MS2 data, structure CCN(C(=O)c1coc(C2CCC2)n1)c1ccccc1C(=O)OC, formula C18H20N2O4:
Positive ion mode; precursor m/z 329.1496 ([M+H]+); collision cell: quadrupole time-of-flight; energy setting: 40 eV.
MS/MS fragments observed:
- Medium, 5–30 %: 67.055, 94.066, 122.024, 122.060, 130.065, 168.066, 195.055, 251.082, 269.129
- Strong, > 30 %: 150.055, 213.066, 241.097
Ion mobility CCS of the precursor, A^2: 175.1
